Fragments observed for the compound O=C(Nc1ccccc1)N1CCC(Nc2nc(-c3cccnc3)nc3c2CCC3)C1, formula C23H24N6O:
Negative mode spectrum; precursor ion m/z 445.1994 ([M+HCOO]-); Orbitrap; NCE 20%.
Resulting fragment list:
TALL (30-100%) | 92.050 [C6H6N-] 399.194 [C23H23N6O-]
MEDIUM (5-30%) | 44.998 306.136 [C17H16N5O-]
SHORT (0-5%) | 41.998 [CNO-] 280.156 [C16H18N5-]
